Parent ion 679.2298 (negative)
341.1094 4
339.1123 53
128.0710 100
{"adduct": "[2M-H]-", "formula": "C16H21ClN2O4", "fragments": "339.1123 C16H20ClN2O4-, 128.0710 C6H10NO2-", "smiles": "COc1cc(CCNC(=O)N2CCCC(C(=O)O)C2)ccc1Cl", "name": "1-{[2-(4-chloro-3-methoxyphenyl)ethyl]carbamoyl}piperidine-3-carboxylic acid", "instrument": "Bruker timsTOF Pro 2", "collision_energy": "40 eV", "ccs": "254.0"}
